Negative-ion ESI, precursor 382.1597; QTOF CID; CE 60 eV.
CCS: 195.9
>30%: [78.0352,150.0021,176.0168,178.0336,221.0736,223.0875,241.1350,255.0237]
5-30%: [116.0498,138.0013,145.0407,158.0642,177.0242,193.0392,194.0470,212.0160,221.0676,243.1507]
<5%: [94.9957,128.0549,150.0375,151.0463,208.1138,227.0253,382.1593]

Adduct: [M-H]-
Formula: C21H25N3O2S
Name: N-[3-(3-ethylpyrrolidine-1-carbonyl)-4,5,6,7-tetrahydro-1-benzothiophen-2-yl]pyridine-3-carboxamide
Smiles: CCC1CCN(C(=O)c2c(NC(=O)c3cccnc3)sc3c2CCCC3)C1
